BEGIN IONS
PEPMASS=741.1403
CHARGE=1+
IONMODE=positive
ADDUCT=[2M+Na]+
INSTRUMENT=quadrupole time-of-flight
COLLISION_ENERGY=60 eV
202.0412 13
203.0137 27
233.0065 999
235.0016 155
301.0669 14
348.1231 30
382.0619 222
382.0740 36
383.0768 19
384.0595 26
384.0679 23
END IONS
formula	C17H17N3O2S2
groups	ester; methoxy; thioether; benzene ring; thiophene
smiles	CCn1c(SC(C(=O)OC)c2ccccc2)nnc1-c1cccs1
